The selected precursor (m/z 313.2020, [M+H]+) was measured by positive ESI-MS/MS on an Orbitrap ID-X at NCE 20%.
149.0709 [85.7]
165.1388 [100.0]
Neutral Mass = 312.1950
Candidate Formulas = C8H22F2N10O (+0.4 ppm), C18H24N4O (-0.9 ppm), C15H25FN4O2 (-4.6 ppm); 11 CHNOPSFCl formulas within 5 ppm
Formula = C18H24N4O
Smiles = Cc1cc(NC(=O)N(Cc2ccccn2)CC(C)C)cc(C)n1
